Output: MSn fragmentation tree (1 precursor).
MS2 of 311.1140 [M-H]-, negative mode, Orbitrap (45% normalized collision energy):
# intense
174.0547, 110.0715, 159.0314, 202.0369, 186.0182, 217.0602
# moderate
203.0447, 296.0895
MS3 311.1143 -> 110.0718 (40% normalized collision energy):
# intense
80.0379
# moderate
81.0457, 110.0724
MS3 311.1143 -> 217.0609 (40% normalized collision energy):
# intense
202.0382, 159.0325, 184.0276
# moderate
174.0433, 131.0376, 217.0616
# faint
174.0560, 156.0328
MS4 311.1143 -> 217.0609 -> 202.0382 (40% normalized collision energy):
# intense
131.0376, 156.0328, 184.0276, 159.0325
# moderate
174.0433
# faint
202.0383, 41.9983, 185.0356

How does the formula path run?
C16H15N4O3- -(C11H7NO3)-> C5H8N3-
C16H15N4O3- -(C5H6N2)-> C11H9N2O3- -(CH3)-> C10H6N2O3-
Question: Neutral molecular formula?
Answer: C16H16N4O3
Question: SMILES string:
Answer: COc1ccc2c(=O)c(C(=O)NCCc3cnc[nH]3)c[nH]c2c1
